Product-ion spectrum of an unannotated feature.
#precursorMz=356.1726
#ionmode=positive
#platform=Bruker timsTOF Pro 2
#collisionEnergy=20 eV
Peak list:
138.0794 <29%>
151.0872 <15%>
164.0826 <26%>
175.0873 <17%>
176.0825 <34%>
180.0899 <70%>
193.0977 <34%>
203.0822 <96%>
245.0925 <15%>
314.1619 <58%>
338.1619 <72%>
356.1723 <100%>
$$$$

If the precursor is [M+H]+, then M = 356.1726 - 1.0073 = 355.1653 Da.
Exam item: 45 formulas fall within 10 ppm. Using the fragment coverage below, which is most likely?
C18H21N5O3 +2.5 ppm, 100%
C13H22ClN9O +4.9 ppm, 93%
C12H22N9O2P +5.4 ppm, 81%
Selected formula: C18H21N5O3 (error +2.5 ppm, RDBE 11).
Product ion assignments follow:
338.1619 C18H20N5O2+, loss of water (H2O)
314.1619 C16H20N5O2+, loss of ketene (C2H2O)
245.0925 C13H13N2O3+, loss of C5H9N3
203.0822 C11H11N2O2+, loss of C7H11N3O
193.0977 C10H13N2O2+, loss of C8H9N3O
176.0825 C9H10N3O+, loss of C9H12N2O2
175.0873 C10H11N2O+, loss of C8H11N3O2
164.0826 C8H10N3O+, loss of C10H12N2O2
151.0872 C8H11N2O+, loss of C10H11N3O2
Interpreted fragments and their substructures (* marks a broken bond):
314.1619 *Nc1ccc(OC)cc1NCc1cc(-c2cnn(C)c2C)no1
203.0822 *c1cc(CNc2cc(OC)ccc2*)on1
193.0977 *CNc1cc(OC)ccc1NC(C)=O
176.0825 *Cc1cc(-c2cnn(C)c2C)no1
In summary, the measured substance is COc1ccc(NC(C)=O)c(NCc2cc(-c3cnn(C)c3C)no2)c1, of composition C18H21N5O3.
